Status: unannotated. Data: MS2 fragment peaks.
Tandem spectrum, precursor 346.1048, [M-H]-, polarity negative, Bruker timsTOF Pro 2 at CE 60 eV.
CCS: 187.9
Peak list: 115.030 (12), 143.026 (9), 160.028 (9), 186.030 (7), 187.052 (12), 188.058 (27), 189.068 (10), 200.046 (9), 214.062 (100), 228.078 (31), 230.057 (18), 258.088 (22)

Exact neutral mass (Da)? 347.1117
Which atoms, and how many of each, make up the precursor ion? C16H16N3O6-
Assign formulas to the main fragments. 258.088 C13H12N3O3-; 228.078 C12H10N3O2-; 214.062 C11H8N3O2-
Proposed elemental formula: C16H17N3O6
Double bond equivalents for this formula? 10
Substructures: carboxylic acid, amide, benzene ring, morpholine, pyrimidine
Annotation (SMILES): CCn1c(=O)[nH]c2cc(C(=O)N3CCOC(C(=O)O)C3)ccc2c1=O
